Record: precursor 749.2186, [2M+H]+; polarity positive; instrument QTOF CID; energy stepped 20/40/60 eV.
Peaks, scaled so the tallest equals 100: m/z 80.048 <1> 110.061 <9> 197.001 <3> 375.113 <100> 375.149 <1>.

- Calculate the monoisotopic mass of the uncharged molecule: 374.1049
- Molecular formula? C17H18N4O4S
- Identify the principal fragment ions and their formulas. 110.061 C6H8NO+
- Detected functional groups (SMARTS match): sulfonamide; benzene ring; pyridine; pyrrolidine; imidazole
- Compound: 5-({3-[(6-methylpyridin-3-yl)oxy]pyrrolidin-1-yl}sulfonyl)-2,3-dihydro-1H-1,3-benzodiazol-2-one
- Annotated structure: Cc1ccc(OC2CCN(S(=O)(=O)c3ccc4[nH]c(=O)[nH]c4c3)C2)cn1
